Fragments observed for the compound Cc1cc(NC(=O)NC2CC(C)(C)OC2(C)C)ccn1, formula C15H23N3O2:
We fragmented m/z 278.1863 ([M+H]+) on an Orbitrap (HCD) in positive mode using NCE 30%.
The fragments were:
{"peak_list": {"109.0757": [100, "C6H9N2+"], "135.0550": [33, "C7H7N2O+"], "149.0705": [6, "C8H9N2O+"], "278.1867": [13, "C15H24N3O2+"]}}
